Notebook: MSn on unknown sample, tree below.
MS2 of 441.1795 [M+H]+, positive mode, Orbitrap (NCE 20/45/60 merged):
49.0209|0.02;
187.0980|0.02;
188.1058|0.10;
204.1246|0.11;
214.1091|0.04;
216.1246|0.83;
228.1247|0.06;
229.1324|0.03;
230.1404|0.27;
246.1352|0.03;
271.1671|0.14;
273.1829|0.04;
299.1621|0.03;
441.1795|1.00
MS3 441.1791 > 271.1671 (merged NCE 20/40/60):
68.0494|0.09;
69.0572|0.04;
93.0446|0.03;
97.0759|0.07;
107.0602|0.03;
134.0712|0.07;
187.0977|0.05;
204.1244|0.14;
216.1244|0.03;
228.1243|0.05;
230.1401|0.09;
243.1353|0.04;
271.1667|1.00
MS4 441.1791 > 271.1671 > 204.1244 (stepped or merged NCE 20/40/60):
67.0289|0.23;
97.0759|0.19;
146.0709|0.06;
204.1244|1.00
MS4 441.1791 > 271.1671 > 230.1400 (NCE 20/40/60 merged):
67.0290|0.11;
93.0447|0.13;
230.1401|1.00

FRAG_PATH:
C22H26ClN6O2+ -(C8H7ClO2)-> C14H19N6+ -(C4H5N)-> C10H14N5+
C22H26ClN6O2+ -(C8H7ClO2)-> C14H19N6+ -(C2H3N)-> C12H16N5+
{"formula": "C22H25ClN6O2", "smiles": "c1(C)cc(C)n(-c2cc(N3CCN(C(=O)COc4ccc(Cl)cc4)CC3)nc(C)n2)n1"}
